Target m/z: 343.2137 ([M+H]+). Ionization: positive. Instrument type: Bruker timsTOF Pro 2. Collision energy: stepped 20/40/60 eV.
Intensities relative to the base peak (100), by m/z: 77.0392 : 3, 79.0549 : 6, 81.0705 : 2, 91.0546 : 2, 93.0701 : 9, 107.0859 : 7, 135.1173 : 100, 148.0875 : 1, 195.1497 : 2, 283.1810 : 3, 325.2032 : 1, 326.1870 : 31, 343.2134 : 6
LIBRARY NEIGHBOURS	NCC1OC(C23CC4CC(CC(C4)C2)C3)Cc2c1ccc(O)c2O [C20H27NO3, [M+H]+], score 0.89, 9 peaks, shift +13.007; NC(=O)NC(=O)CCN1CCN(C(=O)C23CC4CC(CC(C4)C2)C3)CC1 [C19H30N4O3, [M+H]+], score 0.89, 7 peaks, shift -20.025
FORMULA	C19H26N4O2
SMILES	NC(=O)NC(=O)CNc1ccccc1NC12CC3CC(CC(C3)C1)C2
NAME	[2-({2-[(adamantan-1-yl)amino]phenyl}amino)acetyl]urea
